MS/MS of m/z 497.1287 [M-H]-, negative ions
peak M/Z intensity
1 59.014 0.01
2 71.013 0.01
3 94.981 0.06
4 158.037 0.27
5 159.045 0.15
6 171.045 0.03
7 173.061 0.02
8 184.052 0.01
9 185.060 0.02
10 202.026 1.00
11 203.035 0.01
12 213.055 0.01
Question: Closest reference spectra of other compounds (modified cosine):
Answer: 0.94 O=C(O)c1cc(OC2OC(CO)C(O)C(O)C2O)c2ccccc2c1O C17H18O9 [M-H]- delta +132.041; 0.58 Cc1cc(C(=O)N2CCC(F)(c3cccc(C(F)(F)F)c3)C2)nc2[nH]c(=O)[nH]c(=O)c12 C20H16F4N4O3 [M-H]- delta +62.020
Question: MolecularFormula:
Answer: C22H26O13
Question: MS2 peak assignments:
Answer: 202.026 C11H6O4-, 159.045 C10H7O2-, 158.037 C10H6O2-
Question: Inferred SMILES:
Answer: O=C(O)c1cc(OC2OC(COC3OCC(O)C(O)C3O)C(O)C(O)C2O)c2ccccc2c1O
Question: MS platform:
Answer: Orbitrap ID-X
Question: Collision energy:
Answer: NCE 60
